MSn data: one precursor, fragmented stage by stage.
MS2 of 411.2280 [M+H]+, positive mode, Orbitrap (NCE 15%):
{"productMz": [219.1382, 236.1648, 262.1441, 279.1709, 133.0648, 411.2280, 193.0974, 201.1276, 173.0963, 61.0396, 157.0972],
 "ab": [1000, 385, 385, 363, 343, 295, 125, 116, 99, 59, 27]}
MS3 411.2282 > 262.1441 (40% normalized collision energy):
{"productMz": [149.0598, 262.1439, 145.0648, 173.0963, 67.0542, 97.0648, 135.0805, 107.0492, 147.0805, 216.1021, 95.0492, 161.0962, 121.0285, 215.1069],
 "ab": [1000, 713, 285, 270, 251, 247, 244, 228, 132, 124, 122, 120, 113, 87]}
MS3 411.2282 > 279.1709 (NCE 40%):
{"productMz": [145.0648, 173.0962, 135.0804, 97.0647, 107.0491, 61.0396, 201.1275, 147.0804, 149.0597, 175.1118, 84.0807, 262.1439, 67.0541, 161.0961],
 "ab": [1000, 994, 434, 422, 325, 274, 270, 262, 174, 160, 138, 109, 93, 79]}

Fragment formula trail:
C24H31N2O4+ -(C9H11NO)-> C15H20NO3+
C24H31N2O4+ -(C9H8O)-> C15H23N2O3+
- From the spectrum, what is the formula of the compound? C24H30N2O4
- Deduced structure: CCOc1ccc(C2(CNC(=O)NC3CCc4c(O)cccc43)CCOCC2)cc1
